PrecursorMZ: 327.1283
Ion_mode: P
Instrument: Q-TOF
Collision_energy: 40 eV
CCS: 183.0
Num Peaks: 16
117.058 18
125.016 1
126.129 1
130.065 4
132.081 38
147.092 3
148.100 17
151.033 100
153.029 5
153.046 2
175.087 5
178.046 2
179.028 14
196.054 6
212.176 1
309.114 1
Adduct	[M+H]+
Formula	C17H18N4OS
Groups	amide, pyridine, imidazole, thiazole
Smiles	Cc1csc2nc(CC(=O)NC3CCCc4cnccc43)cn12
